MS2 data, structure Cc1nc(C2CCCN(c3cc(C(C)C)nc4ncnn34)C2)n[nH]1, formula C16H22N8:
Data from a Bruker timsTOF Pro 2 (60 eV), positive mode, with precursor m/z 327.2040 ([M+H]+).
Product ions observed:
ms2 = [(311.1733,46),(190.1088,100),(178.1088,27),(175.0869,61),(174.0778,49),(162.0776,41),(150.1026,80),(137.0823,30),(136.0867,34),(135.0792,36),(134.0713,71),(122.0703,42),(110.0715,43),(96.0554,32),(95.0350,82),(92.0493,49)]
